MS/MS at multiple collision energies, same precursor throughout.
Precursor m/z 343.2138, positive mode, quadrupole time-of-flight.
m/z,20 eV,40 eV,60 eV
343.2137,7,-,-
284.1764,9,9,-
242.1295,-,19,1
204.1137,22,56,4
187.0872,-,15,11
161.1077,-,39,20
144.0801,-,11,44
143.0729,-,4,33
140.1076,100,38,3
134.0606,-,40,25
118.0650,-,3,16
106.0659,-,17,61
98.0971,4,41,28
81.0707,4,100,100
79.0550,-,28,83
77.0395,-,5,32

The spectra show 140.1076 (C8H14NO+) as the strongest signal at low energy, with 81.0707 (C6H9+) taking its place at high energy.
{"adduct": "[M+H]+", "formula": "C19H26N4O2", "smiles": "CCc1noc(-c2ccc(C)c(NC3CCC(NC(C)=O)CC3)c2)n1", "name": "N-(4-{[5-(3-ethyl-1,2,4-oxadiazol-5-yl)-2-methylphenyl]amino}cyclohexyl)acetamide"}
